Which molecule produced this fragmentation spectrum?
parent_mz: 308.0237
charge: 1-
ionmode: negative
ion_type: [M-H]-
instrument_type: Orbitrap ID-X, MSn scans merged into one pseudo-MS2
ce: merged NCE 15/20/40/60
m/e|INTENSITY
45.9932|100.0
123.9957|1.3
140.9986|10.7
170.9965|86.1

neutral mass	309.0316
formula	C13H9ClFN3O3
rdbe	10
groups	nitro; urea; benzene ring; aryl fluoride; aryl chloride
name	DTHIB
smiles	O=C(Nc1ccc(F)cc1)Nc1ccc(Cl)c([N+](=O)[O-])c1
